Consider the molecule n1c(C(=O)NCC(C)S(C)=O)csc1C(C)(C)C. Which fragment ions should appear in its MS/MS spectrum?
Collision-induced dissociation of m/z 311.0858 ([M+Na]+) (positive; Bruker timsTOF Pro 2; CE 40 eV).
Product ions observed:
Tall [over 30%]: 163.043 [C7H10NNaS+]	247.088 [C11H16N2NaOS+]
Medium [5 to 30%]: 191.027	206.045	233.069	248.098 [C11H17N2NaOS+]
Short [up to 5%]: 189.041	189.047 [C8H10N2NaS+]	191.032 [C6H11N2OS2+]	193.096	233.075	249.080	249.084
